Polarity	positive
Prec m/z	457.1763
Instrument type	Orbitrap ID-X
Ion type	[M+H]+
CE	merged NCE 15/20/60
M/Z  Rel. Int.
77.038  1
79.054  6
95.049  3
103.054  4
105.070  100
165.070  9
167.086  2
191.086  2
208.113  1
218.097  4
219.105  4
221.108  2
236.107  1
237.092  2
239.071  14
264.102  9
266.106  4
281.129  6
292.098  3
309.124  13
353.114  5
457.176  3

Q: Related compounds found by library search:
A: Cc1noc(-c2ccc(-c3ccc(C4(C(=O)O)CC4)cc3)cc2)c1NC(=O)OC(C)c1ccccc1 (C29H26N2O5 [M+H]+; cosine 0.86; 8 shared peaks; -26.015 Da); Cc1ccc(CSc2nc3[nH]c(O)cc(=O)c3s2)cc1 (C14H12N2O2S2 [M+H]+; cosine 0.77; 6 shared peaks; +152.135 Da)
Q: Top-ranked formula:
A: C27H24N2O5
Q: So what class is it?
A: Biphenyls and derivatives
Q: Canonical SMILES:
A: C(C(=O)O)c1ccc(-c2ccc(-c3onc(C)c3NC(=O)OC(C)c3ccccc3)cc2)cc1
